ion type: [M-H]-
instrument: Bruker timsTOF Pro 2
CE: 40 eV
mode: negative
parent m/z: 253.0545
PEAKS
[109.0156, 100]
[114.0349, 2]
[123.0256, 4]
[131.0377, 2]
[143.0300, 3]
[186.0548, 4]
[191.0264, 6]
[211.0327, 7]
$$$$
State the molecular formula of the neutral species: C10H8F2N4O2
Annotated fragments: 186.0548 C9H6N4O-, 123.0256 C7H4FO-, 109.0156 C3HN4O-
Functional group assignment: amide; benzene ring
Write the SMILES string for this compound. O=C(Nc1nnc[nH]1)c1ccc(OC(F)F)cc1
Annotated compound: 4-(difluoromethoxy)-N-(4H-1,2,4-triazol-3-yl)benzamide
